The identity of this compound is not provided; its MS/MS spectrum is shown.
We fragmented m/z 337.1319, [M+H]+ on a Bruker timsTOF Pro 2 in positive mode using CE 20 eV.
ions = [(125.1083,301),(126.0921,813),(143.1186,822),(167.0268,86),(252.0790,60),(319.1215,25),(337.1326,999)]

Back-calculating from [M+H]+, 337.1319 - 1.0073 yields a neutral mass of 336.1246 Da.
Of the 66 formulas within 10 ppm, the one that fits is C17H21ClN2O3 (+1.6 ppm, RDBE 8).
Going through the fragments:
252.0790 C13H15ClNO2+, loss of C4H7NO
167.0268 C9H8ClO+, loss of C8H14N2O2
143.1186 C7H15N2O+, loss of C10H7ClO2
126.0921 C7H12NO+, loss of C10H10ClNO2
125.1083 C7H13N2+, loss of C10H9ClO3
These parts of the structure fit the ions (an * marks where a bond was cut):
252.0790 *CC(C)NC(=O)Cc1cc(Cl)cc2c1OCC2
167.0268 *Cc1cc(Cl)cc2c1OCC2
143.1186 *NC(C)CN1CCCC1=O
126.0921 *C(C)CN1CCCC1=O
All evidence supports C17H21ClN2O3 with the connectivity CC(CN1CCCC1=O)NC(=O)Cc1cc(Cl)cc2c1OCC2.
